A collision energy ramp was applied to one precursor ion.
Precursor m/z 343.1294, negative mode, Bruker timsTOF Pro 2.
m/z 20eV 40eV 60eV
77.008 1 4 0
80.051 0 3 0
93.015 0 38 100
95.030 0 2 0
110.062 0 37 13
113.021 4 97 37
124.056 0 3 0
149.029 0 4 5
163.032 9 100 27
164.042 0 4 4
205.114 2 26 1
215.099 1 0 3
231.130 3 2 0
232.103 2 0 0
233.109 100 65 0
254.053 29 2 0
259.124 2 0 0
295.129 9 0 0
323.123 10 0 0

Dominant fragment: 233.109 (C13H14FN2O-) at low energy, 93.015 (C6H2F-) at high energy.
- How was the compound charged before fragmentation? [M-H]-
- For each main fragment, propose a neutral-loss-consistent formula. 323.123 C16H20FN2O2S-, 254.053 C11H11FN2O2S-, 233.109 C13H14FN2O-, 205.114 C12H14FN2-, 163.032 C8H4FN2O-, 113.021 C6H3F2-, 93.015 C6H2F-
- Give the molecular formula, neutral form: C16H22F2N2O2S
- Suggested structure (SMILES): CS(=O)CCNC(=O)N(Cc1cc(F)ccc1F)C1CCCC1
- So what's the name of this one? 1-cyclopentyl-1-[(2,5-difluorophenyl)methyl]-3-(2-methanesulfinylethyl)urea
